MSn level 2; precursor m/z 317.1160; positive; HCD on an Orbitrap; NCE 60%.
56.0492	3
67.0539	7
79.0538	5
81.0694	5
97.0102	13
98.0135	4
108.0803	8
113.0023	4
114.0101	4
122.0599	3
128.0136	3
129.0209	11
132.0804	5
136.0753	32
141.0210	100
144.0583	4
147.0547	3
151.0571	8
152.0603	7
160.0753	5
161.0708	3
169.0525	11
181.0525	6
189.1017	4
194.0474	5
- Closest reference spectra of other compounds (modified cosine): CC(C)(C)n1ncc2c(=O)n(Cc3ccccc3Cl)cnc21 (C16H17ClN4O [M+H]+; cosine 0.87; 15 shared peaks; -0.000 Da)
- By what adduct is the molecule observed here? [M+H]+
- Possible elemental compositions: C11H22FO7P (0.0 ppm), C16H17ClN4O (-1.2 ppm), C19H15F3O (+3.9 ppm), C13H18ClFN4O2 (-4.8 ppm); 30 CHNOPSFCl formulas within 5 ppm
- What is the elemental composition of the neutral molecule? C16H17ClN4O
- Major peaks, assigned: 181.0525 C9H10ClN2+; 169.0525 C8H10ClN2+; 160.0753 C10H10NO+; 141.0210 C6H6ClN2+; 129.0209 C5H6ClN2+
- Which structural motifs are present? pyridine, aryl chloride
- Structure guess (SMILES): O=c1cc2c(nn1CC1CN(c3ccncc3Cl)C1)CCC2
